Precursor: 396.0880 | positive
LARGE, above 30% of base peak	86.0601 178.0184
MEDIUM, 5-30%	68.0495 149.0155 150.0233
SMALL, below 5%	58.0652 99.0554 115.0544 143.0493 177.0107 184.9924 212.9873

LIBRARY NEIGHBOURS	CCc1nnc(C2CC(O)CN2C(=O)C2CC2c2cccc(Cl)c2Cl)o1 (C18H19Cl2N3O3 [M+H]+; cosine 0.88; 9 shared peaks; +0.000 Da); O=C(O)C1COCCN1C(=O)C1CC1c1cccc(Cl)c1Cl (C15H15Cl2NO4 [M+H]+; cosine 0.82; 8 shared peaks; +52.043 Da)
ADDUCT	[M+H]+
NEUTRAL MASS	395.0803
FORMULA	C18H19Cl2N3O3
FRAGMENTS	150.0233 C9H7Cl+, 149.0155 C9H6Cl+, 115.0544 C9H7+, 86.0601 C4H8NO+, 68.0495 C4H6N+
SMILES	CCc1nnc(C2CC(O)CN2C(=O)C2CC2c2ccc(Cl)cc2Cl)o1
INSTRUMENT	Orbitrap ID-X
COLLISION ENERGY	NCE 60
